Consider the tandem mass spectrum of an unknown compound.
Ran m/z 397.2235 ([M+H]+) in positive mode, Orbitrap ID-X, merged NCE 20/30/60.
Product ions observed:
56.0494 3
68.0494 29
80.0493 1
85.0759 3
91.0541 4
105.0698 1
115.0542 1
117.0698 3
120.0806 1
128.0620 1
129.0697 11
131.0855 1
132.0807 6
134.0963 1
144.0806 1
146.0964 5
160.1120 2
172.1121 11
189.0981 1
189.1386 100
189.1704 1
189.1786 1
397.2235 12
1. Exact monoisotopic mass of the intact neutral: 396.2161
2. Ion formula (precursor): C22H29N4O3+
3. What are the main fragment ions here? 189.1386 C12H17N2+, 172.1121 C12H14N+, 146.0964 C10H12N+, 132.0807 C9H10N+, 129.0697 C10H9+, 91.0541 C7H7+, 68.0494 C4H6N+, 56.0494 C3H6N+
4. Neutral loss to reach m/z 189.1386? C10H12N2O3
5. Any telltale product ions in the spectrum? 91.0541 = benzyl/tropylium
6. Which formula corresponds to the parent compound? C22H28N4O3
7. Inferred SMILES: CC(C(=O)N1CCN(C(=O)c2ccco2)CC1)N1CC(N)C(c2ccccc2)C1
